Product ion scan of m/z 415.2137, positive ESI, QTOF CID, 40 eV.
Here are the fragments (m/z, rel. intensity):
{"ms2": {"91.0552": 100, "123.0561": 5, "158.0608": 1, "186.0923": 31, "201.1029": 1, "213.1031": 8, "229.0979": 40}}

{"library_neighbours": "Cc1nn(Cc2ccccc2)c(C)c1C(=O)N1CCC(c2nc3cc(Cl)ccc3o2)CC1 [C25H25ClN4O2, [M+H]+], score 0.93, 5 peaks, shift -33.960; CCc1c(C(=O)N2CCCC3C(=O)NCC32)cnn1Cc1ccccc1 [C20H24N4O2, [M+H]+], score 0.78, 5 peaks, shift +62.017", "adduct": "[M+H]+", "neutral_mass": "414.2056", "formula": "C25H26N4O2", "fragments": "229.0979 C13H13N2O2+, 213.1031 C13H13N2O+, 186.0923 C12H12NO+, 123.0561 C6H7N2O+, 91.0552 C7H7+", "diagnostic_ions": "91.0552 = benzyl/tropylium", "groups": "amide; benzene ring; piperidine; pyrazole", "name": "2-[1-(1-benzyl-3,5-dimethyl-1H-pyrazole-4-carbonyl)piperidin-4-yl]-1,3-benzoxazole", "smiles": "Cc1nn(Cc2ccccc2)c(C)c1C(=O)N1CCC(c2nc3ccccc3o2)CC1"}
